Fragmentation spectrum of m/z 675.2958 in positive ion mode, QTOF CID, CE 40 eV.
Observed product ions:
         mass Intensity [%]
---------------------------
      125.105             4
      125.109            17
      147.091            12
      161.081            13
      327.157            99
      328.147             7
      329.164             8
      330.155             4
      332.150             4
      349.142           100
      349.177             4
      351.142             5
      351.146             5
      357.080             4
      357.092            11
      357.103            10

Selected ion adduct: [2M+Na]+
From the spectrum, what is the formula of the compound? C13H22N6O2S
Common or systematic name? 1-ethyl-3,5-dimethyl-N-[1-methyl-3-(propan-2-yl)-1H-1,2,4-triazol-5-yl]-1H-pyrazole-4-sulfonamide
Propose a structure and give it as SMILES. CCn1nc(C)c(S(=O)(=O)Nc2nc(C(C)C)nn2C)c1C
